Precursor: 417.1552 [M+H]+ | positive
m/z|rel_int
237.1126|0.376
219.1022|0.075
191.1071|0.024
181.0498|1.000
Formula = C22H24O8
Groups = ester, ketone, phenol, alcohol, methoxy, benzene ring
Smiles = CC=CC1=CC2=C(CO1)C(=O)C(C)(O)C(OC(=O)c1c(O)cc(OC)c(O)c1C)C2
Instrument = Orbitrap ID-X
Collision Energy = NCE 20%
